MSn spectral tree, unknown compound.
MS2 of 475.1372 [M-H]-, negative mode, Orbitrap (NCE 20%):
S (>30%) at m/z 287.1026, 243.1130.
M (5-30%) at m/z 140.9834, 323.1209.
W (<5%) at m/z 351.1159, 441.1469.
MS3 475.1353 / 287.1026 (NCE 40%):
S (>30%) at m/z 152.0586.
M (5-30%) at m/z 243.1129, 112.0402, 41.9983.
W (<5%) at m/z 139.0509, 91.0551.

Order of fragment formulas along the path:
C23H27N2O5S2-, minus C8H12OS2 gives C15H15N2O4-
formula	C23H28N2O5S2
class	Amino acids, peptides, and analogues
name	Temocapril
smiles	CCOC(=O)C(CCc1ccccc1)NC1CSC(c2cccs2)CN(CC(=O)O)C1=O
